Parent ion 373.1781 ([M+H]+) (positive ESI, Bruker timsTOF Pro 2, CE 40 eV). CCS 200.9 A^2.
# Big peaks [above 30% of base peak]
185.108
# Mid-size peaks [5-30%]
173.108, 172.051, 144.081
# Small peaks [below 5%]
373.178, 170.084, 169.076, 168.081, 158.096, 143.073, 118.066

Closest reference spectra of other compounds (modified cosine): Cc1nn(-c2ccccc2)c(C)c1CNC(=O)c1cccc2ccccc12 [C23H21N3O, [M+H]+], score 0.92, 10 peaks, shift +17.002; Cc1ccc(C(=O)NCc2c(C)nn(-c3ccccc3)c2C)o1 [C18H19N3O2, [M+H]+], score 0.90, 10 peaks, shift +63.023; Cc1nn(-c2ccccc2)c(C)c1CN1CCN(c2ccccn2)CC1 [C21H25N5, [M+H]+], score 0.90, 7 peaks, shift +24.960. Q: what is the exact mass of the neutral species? 372.1699. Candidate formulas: C23H23F3O (+1.9 ppm), C21H20N6O (+2.6 ppm), C11H26FN6O5P (+5.9 ppm); 77 CHNOPSFCl formulas within 10 ppm. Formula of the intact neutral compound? C21H20N6O. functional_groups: amide, benzene ring, pyrazole. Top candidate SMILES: Cc1nn(-c2ccccc2)c(C)c1CNC(=O)c1ccc(-n2cncn2)cc1.
